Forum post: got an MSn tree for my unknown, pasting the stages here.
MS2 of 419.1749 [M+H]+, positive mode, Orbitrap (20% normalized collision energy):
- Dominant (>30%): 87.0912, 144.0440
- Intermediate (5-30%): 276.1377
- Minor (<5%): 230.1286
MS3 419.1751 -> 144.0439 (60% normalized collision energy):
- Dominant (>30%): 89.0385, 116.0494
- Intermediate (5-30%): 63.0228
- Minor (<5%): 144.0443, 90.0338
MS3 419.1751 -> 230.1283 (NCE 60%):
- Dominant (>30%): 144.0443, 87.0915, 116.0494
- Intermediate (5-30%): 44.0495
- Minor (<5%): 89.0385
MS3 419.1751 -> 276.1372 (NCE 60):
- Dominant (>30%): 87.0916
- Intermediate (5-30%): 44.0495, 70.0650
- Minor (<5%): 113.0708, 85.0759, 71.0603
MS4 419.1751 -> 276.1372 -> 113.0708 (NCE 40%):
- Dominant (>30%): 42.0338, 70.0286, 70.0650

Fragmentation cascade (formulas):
C20H27N4O4S+ -(C7H11NO3S)-> C13H16N3O+
C20H27N4O4S+ -(C9H5NO)-> C11H22N3O3S+ -(C6H13NO2S)-> C5H9N2O+
Give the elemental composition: C20H26N4O4S
What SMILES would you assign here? COC(=O)C(CCSC)NC(=O)N1CCN(C(=O)c2c[nH]c3ccccc23)CC1
